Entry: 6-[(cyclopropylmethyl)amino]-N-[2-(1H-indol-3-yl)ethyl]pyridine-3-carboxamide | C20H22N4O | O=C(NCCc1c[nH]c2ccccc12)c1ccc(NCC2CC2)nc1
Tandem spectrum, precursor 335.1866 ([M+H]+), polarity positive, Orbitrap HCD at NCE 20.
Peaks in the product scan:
```text
<peak mz="121.040" i="324"/> "C6H5N2O+"
<peak mz="144.081" i="50"/> "C10H10N+"
<peak mz="175.087" i="1000"/> "C10H11N2O+"
<peak mz="198.128" i="31"/>
<peak mz="281.140" i="55"/> "C16H17N4O+"
<peak mz="335.187" i="559"/> "C20H23N4O+"
```
